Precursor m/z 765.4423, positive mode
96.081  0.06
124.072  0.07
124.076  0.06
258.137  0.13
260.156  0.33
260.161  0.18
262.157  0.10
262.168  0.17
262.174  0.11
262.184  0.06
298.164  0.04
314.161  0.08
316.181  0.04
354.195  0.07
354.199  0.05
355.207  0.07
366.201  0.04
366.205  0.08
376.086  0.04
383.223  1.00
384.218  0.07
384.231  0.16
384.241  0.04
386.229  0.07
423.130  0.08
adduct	[2M+H]+
neutral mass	382.2169
formula	C22H27FN4O
precursor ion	C44H55F2N8O2+
fragments	316.181 C21H22N3+, 124.076 C7H10NO+, 96.081 C6H10N+
rdbe	11
smiles	CC1(C)Cc2c(cnn2-c2ccccc2F)CN(C(=O)C2CC23CCNC3)C1
name	1-[1-(2-fluorophenyl)-7,7-dimethyl-1H,4H,5H,6H,7H,8H-pyrazolo[4,3-c]azepine-5-carbonyl]-5-azaspiro[2.4]heptane
instrument	Bruker timsTOF Pro 2
collision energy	60 eV
ccs	273.5
